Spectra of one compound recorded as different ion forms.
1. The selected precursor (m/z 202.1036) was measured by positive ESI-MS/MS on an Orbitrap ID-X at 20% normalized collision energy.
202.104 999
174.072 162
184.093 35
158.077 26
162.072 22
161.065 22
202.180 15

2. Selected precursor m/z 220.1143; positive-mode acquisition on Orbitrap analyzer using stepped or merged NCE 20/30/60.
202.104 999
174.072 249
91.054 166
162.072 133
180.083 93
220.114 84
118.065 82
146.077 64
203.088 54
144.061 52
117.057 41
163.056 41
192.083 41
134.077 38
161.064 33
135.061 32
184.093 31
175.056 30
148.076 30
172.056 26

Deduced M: 237.1175 from 202.1036 as [M+H-2H2O]+; 237.1176 from 220.1143 as [M+H-H2O]+.
Formula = C11H16BNO4
Fragments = from the [M+H-2H2O]+ precursor, 184.093 C11H11BNO+; 174.072 C9H9BNO2+
Smiles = NCC1OB(O)c2c(OCCCO)cccc21
Name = Epetraborole
